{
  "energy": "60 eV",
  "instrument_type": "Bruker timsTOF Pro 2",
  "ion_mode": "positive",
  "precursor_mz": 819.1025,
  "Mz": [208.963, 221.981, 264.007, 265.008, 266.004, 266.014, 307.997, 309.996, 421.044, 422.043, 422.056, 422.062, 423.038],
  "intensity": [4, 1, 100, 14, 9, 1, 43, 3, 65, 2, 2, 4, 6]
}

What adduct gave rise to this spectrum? [2M+Na]+. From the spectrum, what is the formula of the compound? C16H16Cl2N4O4. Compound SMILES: Clc1cccc(Cl)c1-n1nc(C(=O)N2CCOCC2C(=O)O)nc1CC.
